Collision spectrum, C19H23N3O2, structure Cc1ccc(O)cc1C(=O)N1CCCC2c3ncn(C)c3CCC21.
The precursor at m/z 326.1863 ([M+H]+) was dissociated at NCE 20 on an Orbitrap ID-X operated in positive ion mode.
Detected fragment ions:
<peaks>
[135.044, 21]
[326.186, 100]
</peaks>
